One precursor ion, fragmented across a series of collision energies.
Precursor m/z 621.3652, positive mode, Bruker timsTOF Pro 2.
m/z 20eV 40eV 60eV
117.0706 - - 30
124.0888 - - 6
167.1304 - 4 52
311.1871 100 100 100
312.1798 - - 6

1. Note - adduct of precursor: [2M+H]+
2. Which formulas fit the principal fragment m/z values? 311.1871 C18H23N4O+, 167.1304 C8H15N4+, 117.0706 C9H9+
3. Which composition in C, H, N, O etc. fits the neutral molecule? C18H22N4O
4. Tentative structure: CC(C)c1nnc2n1CCN(C(=O)C1CCc3ccccc31)C2
